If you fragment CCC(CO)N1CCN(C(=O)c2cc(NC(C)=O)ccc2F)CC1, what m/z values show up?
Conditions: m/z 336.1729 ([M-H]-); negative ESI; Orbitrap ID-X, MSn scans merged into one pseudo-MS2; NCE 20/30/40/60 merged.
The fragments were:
90.0348 (0.24) = C6H4N-
96.0819 (0.28) = C6H10N-
110.0411 (0.47) = C6H5FN-
132.0449 (0.20) = C8H6NO-
152.0516 (0.32) = C8H7FNO-
274.1557 (0.85) = C15H20N3O2-
294.1617 (0.38) = C15H21FN3O2-
336.1722 (1.00) = C17H23FN3O3-
